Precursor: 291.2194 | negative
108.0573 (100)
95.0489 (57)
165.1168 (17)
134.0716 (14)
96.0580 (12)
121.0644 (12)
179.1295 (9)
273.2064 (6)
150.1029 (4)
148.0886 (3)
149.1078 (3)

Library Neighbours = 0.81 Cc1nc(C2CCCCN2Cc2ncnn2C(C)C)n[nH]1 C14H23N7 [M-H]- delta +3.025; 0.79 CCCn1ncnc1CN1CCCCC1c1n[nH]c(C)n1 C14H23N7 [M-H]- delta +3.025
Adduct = [M-H]-
Formula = C16H28N4O
Fragments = 134.0716 C7H8N3-; 108.0573 C5H6N3-; 95.0489 C6H7O-
Rdbe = 5
Smiles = Cc1nc(C2CCCCN2CC2(O)CCC(C)CC2)n[nH]1
Instrument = Bruker timsTOF Pro 2
Collision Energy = 60 eV
Ccs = 176.5
